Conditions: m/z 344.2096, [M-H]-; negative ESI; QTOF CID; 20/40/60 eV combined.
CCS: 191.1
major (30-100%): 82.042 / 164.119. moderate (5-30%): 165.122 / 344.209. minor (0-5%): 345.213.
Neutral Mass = 345.2165
Formula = C18H27N5O2
Precursor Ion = C18H26N5O2-
Fragments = 164.119 C9H14N3-; 82.042 C3H4N3-
Name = 1-(1-cyclohexyl-1H-pyrazol-5-yl)-3-[1-(3,5-dimethyl-1,2-oxazol-4-yl)propan-2-yl]urea
Smiles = Cc1noc(C)c1CC(C)NC(=O)Nc1ccnn1C1CCCCC1
